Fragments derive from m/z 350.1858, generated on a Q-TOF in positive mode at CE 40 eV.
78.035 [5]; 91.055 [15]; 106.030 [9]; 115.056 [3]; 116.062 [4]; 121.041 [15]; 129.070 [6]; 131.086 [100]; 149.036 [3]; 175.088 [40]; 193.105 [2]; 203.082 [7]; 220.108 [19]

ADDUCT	[M+H]+
FORMULA	C21H23N3O2
FRAGMENTS	220.108 C11H14N3O2+; 203.082 C11H11N2O2+; 175.088 C10H11N2O+; 131.086 C10H11+; 129.070 C10H9+; 121.041 C6H5N2O+; 106.030 C6H4NO+; 91.055 C7H7+
DIAGNOSTIC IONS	91.055 = benzyl/tropylium
SMILES	O=C(NC1CCCc2ccccc21)c1cccc(C(=O)N2CCCC2)n1
NAME	6-(pyrrolidine-1-carbonyl)-N-(1,2,3,4-tetrahydronaphthalen-1-yl)pyridine-2-carboxamide
